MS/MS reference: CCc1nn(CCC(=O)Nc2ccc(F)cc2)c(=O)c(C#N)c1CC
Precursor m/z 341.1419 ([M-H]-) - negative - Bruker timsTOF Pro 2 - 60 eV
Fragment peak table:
78.035   602 | 92.050   76 C6H6N- | 110.040   118 C6H5FN- | 118.053   81 | 132.018   54 | 132.043   49 | 133.040   94 C7H5N2O- | 134.048   136 | 145.040   770 C8H5N2O- | 149.072   1000 C8H9N2O- | 160.063   125 C9H8N2O- | 176.083   347 C9H10N3O-
